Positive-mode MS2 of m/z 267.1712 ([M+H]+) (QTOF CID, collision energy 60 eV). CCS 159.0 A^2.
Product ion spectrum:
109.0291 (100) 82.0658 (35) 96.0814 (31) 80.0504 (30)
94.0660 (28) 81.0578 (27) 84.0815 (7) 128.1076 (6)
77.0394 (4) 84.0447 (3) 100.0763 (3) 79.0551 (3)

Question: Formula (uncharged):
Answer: C14H22N2O3
Question: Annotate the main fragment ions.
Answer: 128.1076 C7H14NO+; 109.0291 C6H5O2+; 96.0814 C6H10N+; 94.0660 C6H8N+; 84.0815 C5H10N+; 82.0658 C5H8N+; 81.0578 C5H7N+; 80.0504 C5H6N+
Question: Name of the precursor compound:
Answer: N-{[(2S,4S)-4-methoxy-1-methylpyrrolidin-2-yl]methyl}-N,5-dimethylfuran-2-carboxamide
Question: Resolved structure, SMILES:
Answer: O=C(c1ccc(C)o1)N(C)CC1CC(OC)CN1C
